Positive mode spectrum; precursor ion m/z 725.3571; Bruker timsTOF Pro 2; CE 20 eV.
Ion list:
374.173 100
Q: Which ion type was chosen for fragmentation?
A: [2M+Na]+
Q: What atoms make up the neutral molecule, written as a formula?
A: C22H25NO3
Q: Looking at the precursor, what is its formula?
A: C44H50N2NaO6+
Q: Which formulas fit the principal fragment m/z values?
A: 374.173 C22H25NNaO3+
